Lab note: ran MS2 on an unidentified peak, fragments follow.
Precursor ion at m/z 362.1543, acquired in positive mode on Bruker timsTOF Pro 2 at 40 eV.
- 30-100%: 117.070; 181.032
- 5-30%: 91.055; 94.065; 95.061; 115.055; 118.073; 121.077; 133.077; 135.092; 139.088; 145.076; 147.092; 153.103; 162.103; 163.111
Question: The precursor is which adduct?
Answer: [M+H]+
Question: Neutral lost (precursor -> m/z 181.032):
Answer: C9H15N3O
Question: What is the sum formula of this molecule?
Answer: C18H23N3O3S
Question: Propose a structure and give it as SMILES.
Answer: Cn1cc(C2CN(S(=O)(=O)c3ccc4c(c3)CCC4)CC2CO)cn1
